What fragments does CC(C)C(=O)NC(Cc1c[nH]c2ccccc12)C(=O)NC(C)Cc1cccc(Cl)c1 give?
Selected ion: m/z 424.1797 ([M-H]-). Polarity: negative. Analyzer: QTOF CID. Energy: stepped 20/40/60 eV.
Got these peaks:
ProductMz  I(rel) %
  73.0412         2
  99.0561         4
 125.0160        10
 125.0721         7
 126.0559         4
 142.0666         2
 143.0829        70
 169.0982         5
 272.1407        21
 295.1222        16
 337.1128         2
 424.1803       100
